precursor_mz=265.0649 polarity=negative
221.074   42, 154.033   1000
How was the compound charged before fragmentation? [M-H]-. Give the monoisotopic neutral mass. 266.0725. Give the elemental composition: C12H14N2O3S. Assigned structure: O=C(O)C1CCCN1C(=O)c1csc(C2CC2)n1. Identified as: (2R)-1-(2-cyclopropyl-1,3-thiazole-4-carbonyl)pyrrolidine-2-carboxylic acid. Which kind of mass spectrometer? Bruker timsTOF Pro 2. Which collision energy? 40 eV. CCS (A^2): 172.6.
